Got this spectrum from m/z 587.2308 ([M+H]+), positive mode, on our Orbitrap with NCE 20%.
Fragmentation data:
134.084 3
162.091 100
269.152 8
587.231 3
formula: C32H34N4O5S
fragments: 162.091 C10H12NO+; 134.084 C8H10N2+
name: Orexin 2 Receptor Agonist
smiles: O=C(c1cccc(-c2ccc(OC)c(S(=O)(=O)Nc3cccc(NCCNC(=O)c4cccc(C)c4)c3)c2)c1)N(C)C
